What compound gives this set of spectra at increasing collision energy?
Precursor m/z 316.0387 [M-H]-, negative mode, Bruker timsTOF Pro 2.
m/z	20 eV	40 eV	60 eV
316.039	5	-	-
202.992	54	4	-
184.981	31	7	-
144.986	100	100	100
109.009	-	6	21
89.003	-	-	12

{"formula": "C13H13ClFNO5", "name": "4-[2-(3-chloro-4-fluorophenoxy)acetyl]morpholine-3-carboxylic acid", "smiles": "O=C(O)C1COCCN1C(=O)COc1ccc(F)c(Cl)c1"}
